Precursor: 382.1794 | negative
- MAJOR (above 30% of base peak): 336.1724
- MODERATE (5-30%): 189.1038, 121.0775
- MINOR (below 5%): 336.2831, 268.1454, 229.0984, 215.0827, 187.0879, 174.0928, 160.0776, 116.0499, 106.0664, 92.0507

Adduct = [M+HCOO]-
Candidate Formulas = C15H29FNO4P (-1.9 ppm), C15H26F3N3S (+3.7 ppm), C17H24F5N (-5.0 ppm), C20H23N3O2 (+6.4 ppm); 31 CHNOPSFCl formulas within 10 ppm
Formula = C20H23N3O2
Smiles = Cc1ccccc1NCC(=O)NCc1cccc(NC(=O)C2CC2)c1
Instrument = Bruker timsTOF Pro 2
Collision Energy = stepped 20/40/60 eV
Ccs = 196.8
